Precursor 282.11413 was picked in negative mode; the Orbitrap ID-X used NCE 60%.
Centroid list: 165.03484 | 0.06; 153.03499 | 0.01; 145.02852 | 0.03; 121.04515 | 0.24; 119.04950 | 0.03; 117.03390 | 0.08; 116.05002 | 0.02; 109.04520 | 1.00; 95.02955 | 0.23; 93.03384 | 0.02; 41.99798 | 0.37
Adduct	[M-H]-
Neutral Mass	283.1220
Candidate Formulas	C12H20F3NOS (-1.3 ppm), C8H19FN5O3P (+1.6 ppm), C14H18FNO4 (-2.0 ppm); 12 CHNOPSFCl formulas within 5 ppm
Formula	C14H18FNO4
Smiles	CC(C)(C)OC(=O)NC(Cc1ccccc1F)C(=O)O
